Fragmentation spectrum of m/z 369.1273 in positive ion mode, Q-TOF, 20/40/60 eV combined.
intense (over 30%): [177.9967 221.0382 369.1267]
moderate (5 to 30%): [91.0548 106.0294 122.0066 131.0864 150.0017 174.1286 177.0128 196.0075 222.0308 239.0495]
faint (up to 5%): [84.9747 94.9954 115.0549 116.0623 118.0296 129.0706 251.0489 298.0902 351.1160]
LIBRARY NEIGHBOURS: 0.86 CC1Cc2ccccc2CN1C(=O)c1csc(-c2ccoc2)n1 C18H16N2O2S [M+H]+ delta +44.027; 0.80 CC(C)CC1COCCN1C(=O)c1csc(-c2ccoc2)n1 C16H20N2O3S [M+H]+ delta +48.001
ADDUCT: [M+H]+
FORMULA: C20H20N2O3S
PRECURSOR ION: C20H21N2O3S+
GROUPS: amide; benzene ring; morpholine; furan; thiazole
SMILES: O=C(c1csc(-c2ccoc2)n1)N1CCOC(CCc2ccccc2)C1
